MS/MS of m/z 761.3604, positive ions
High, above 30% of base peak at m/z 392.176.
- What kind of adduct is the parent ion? [2M+Na]+
- Top-ranked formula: C21H24FN3O2
- Double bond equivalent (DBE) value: 11
- Which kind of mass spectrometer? Bruker timsTOF Pro 2
- Which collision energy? 40 eV
- Collision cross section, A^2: 263.5
